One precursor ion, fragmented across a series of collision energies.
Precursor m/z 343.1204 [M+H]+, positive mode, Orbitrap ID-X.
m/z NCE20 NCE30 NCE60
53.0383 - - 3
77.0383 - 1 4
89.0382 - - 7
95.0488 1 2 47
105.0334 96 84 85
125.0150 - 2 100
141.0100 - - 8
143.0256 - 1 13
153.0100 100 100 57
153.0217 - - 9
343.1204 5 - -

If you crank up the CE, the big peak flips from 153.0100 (C8H6ClO+) to 125.0150 (C7H6Cl+).
Formula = C19H19ClN2O2
Smiles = c1(Cl)ccc(C)c(C(=O)N2CCN(C(=O)c3ccccc3)CC2)c1
